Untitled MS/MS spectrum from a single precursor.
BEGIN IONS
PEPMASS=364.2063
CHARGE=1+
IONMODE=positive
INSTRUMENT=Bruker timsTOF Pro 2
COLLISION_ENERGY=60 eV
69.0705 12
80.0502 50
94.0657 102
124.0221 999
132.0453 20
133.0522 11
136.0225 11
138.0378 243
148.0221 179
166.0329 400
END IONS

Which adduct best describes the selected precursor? [M+H]+
Formula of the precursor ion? C19H30N3O2S+
Molecular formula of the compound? C19H29N3O2S
Give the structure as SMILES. CN(CC(=O)Nc1ccccc1SCC(N)=O)C1CCCCCCC1
